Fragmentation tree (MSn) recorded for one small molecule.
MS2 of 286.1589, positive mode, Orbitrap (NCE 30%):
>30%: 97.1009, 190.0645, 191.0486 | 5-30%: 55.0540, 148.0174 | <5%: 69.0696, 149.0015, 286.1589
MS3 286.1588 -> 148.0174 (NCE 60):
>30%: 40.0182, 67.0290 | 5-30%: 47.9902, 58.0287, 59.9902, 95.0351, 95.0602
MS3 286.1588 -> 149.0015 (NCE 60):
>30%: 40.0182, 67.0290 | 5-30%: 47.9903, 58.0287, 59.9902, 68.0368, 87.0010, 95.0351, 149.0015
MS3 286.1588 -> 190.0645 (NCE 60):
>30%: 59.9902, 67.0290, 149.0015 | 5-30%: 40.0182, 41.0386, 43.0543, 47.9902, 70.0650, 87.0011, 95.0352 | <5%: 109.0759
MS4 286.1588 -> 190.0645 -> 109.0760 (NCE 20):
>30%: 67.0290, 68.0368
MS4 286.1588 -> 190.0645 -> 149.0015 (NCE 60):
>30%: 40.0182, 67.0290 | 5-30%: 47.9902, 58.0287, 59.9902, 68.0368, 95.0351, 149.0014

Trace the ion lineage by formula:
C13H24N3O2S+ -(C10H18)-> C3H6N3O2S+
C13H24N3O2S+ -(C7H12)-> C6H12N3O2S+ -(H3NO2S)-> C6H9N2+
1. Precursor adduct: [M+H]+
2. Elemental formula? C13H23N3O2S
3. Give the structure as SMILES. O=S(=O)(NC1CCCC1(C)C)c1cn(C(C)C)cn1
